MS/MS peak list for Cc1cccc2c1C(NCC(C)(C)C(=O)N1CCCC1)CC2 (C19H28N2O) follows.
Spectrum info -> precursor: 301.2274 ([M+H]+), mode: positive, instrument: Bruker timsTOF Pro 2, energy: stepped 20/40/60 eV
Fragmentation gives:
over 30%: 131.0865 [C10H11+]; 154.1236 [C9H16NO+]; 171.1501 [C9H19N2O+]
5 to 30%: 72.0812 [C4H10N+]; 91.0550 [C7H7+]; 115.0550 [C9H7+]; 116.0628 [C9H8+]; 129.0708 [C10H9+]
up to 5%: 98.0607 [C5H8NO+]; 301.2272 [C19H29N2O+]
